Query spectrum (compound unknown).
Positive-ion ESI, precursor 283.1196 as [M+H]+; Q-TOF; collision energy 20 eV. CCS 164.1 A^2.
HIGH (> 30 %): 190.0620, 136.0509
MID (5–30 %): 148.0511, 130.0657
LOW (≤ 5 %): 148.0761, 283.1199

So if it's [M+H]+, the molecule itself is 283.1196 - 1.0073 = 282.1123 Da.
Even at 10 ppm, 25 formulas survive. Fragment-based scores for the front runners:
C12H15FN4O3 -1.8 ppm, 100%
C15H14N4O2 +2.3 ppm, 100%
C10H15ClN8 +5.3 ppm, 100%
Spectrum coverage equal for C15H14N4O2 and C10H15ClN8. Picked C15H14N4O2, +2.3 ppm, RDBE 11.
Going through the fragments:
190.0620 C9H8N3O2+, loss of C6H7N
148.0761 C9H10NO+, loss of C6H5N3O
148.0511 C7H6N3O+, loss of C8H9NO
136.0509 C6H6N3O+, loss of C9H9NO
130.0657 C9H8N+, loss of C6H7N3O2
Possible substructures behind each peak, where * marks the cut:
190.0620 *C(=O)CCn1nc2ccccn2c1=O
148.0761 *CCC(=O)Nc1ccccc1
148.0511 *Cn1nc2ccccn2c1=O
136.0509 *n1nc2ccccn2c1=O
Formula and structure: C15H14N4O2; O=C(CCn1nc2ccccn2c1=O)Nc1ccccc1
